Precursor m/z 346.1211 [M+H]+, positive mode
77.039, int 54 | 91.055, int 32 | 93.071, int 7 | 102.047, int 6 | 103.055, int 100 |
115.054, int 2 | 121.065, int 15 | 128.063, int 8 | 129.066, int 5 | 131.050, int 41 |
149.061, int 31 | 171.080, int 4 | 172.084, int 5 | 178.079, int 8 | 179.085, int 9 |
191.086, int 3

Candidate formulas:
C19H20ClNO3 (+1.9 ppm), C17H16F5NO (-4.0 ppm), C10H24N3O6PS (+4.3 ppm); 76 CHNOPSFCl formulas within 10 ppm
Composition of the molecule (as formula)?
C19H20ClNO3
Fragment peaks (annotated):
149.061 C9H9O2+; 131.050 C9H7O+; 128.063 C10H8+; 121.065 C8H9O+; 103.055 C8H7+; 93.071 C7H9+; 91.055 C7H7+; 77.039 C6H5+
In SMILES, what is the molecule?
Cc1ccc(C(=O)N2CCOC(c3ccccc3Cl)C2)cc1CO
Identity:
{5-[2-(2-chlorophenyl)morpholine-4-carbonyl]-2-methylphenyl}methanol
MS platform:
Bruker timsTOF Pro 2
Collision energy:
60 eV
Collision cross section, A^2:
179.9
